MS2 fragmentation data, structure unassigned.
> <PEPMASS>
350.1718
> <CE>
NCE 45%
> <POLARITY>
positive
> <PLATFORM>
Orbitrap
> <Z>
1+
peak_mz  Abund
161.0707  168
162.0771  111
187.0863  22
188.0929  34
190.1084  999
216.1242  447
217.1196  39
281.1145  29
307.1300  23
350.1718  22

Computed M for [M+H]+: 350.1718 - 1.0073 = 349.1645
Got 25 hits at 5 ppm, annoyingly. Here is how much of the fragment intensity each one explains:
C18H19N7O -1.7 ppm, 100%
C13H19F4N7 +2.1 ppm, 63%
C13H27F3NO4P +4.4 ppm, 36%
C15H20FN7O2 -4.9 ppm, 98%
Rather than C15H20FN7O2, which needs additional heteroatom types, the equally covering C18H19N7O is selected (-1.7 ppm, RDBE 13).
Explained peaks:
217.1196 C10H13N6+, loss of C8H7NO
216.1242 C11H14N5+, loss of C7H6N2O
190.1084 C9H12N5+, loss of C9H8N2O
188.0929 C9H10N5+, loss of C9H10N2O
162.0771 C7H8N5+, loss of C11H12N2O
161.0707 C9H9N2O+, loss of C9H11N5
With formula C18H19N7O, the structure that explains the spectrum is C1CN(c2ncnc3c2ncn3CC)CCN1c1nc2ccccc2o1.
